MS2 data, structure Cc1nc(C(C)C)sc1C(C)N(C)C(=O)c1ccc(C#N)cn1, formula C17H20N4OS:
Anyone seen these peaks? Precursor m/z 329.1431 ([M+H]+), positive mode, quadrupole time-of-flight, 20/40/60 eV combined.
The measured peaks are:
strong (>30%): 329.144 [C17H21N4OS+] 103.030 [C6H3N2+] 142.069 [C7H12NS+] 168.085 [C9H14NS+] 127.046 [C6H9NS+]
medium (5-30%): 126.038 [C6H8NS+] 131.025 [C7H3N2O+]
Collision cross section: 184.9
